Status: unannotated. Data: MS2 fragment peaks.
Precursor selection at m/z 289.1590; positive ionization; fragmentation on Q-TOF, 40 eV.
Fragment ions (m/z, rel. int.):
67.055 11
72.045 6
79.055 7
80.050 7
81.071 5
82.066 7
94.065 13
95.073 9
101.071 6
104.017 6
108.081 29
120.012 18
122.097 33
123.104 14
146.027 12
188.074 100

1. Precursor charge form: [M+H]+
2. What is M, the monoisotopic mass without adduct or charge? 288.1508
3. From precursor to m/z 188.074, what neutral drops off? C5H11NO
4. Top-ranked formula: C13H24N2O3S
5. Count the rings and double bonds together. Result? 3
6. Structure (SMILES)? CC(C)(C)NC(=O)CN1CCS(=O)(=O)CC1C1CC1
7. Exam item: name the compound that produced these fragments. N-tert-butyl-2-(3-cyclopropyl-1,1-dioxo-1lambda6-thiomorpholin-4-yl)acetamide
